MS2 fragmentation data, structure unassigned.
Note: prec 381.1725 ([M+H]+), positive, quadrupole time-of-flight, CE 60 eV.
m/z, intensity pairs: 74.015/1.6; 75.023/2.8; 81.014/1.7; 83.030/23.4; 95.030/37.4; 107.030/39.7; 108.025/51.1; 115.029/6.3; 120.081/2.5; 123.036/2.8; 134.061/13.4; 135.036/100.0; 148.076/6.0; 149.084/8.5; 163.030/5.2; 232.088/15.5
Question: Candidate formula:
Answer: C21H21FN4O2
Question: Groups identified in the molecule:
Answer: amide; benzene ring; aryl fluoride
Question: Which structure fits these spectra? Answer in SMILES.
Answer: Cc1ccc2c(c1)OCCN2C(=O)c1nc(C(C)C)n(-c2cccc(F)c2)n1
